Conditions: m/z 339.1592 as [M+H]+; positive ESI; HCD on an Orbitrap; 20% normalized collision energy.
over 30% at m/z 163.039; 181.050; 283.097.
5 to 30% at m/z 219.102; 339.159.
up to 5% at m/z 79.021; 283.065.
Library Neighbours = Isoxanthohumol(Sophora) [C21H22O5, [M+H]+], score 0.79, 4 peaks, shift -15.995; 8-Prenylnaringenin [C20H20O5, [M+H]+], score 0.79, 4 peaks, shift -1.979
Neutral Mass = 338.1518
Formula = C21H22O4
Fragments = 283.097 C17H15O4+, 219.102 C13H15O3+, 163.039 C9H7O3+
Class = Phenylpropanoids and polyketides / Linear 1,3-diarylpropanoids
Np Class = Shikimates and Phenylpropanoids / Flavonoids / Chalcones
Name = 4-Hydroxyderricin
Smiles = COc1ccc(C(=O)C=Cc2ccc(O)cc2)c(O)c1CC=C(C)C
Reported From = Angelica keiskei, Angelica archangelica
